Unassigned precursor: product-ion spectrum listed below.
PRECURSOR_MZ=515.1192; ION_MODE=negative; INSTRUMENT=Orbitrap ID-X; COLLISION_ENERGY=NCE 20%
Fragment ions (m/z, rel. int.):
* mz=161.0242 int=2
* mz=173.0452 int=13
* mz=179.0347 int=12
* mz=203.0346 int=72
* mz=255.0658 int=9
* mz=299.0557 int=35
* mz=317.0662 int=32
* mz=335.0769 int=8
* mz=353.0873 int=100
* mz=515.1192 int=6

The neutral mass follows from [M-H]- as 515.1192 + 1.0073 = 516.1265 Da.
Tolerance 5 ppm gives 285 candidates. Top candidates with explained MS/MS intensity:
C23H26F2O9S -0.2 ppm, 100%
C19H17FN10O7 -0.2 ppm, 100%
C25H24O12 -0.6 ppm, 100%
Tie-break: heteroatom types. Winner C25H24O12 (-0.6 ppm, RDBE 14); runner-up C23H26F2O9S needs more element kinds.
Sub-formulas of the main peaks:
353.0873 C16H17O9-, loss of a caffeoyl unit (C9H6O3)
335.0769 C16H15O8-, loss of C9H8O4
317.0662 C16H13O7-, loss of C9H10O5
299.0557 C16H11O6-, loss of C9H12O6
255.0658 C15H11O4-, loss of C10H12O8
203.0346 C11H7O4-, loss of C14H16O8
179.0347 C9H7O4-, loss of C16H16O8; caffeate
173.0452 C7H9O5-, loss of C18H14O7
Natural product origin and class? Shikimates and Phenylpropanoids; Phenylpropanoids (C6-C3); Cinnamic acids and derivatives
Where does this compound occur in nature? Echinacea angustifolia, Echinacea purpurea, Echinacea pallida, Cynara cardunculus, among others
Solution: 1,4-Dicaffeoylquinic acid (C25H24O12), SMILES O=C(C=Cc1ccc(O)c(O)c1)OC1C(O)CC(OC(=O)C=Cc2ccc(O)c(O)c2)(C(=O)O)CC1O.
